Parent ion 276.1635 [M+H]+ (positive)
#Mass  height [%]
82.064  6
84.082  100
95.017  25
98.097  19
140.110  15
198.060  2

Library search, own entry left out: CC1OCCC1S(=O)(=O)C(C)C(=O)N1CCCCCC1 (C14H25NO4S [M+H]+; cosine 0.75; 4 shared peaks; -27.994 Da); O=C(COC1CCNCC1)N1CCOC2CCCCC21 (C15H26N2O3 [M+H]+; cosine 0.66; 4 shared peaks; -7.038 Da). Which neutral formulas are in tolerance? C11H19F2N5O (+1.7 ppm), C8H20F3N5O2 (-2.5 ppm), C13H25NO3S (+2.6 ppm), C14H18FN5 (+5.8 ppm); 6 CHNOPSFCl formulas within 10 ppm. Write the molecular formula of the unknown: C13H25NO3S. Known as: N-cyclopropyl-N-(1-methanesulfonylpropan-2-yl)-3,3-dimethylbutanamide. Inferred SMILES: CC(CS(C)(=O)=O)N(C(=O)CC(C)(C)C)C1CC1. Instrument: Bruker timsTOF Pro 2. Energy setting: 60 eV. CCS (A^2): 158.7.
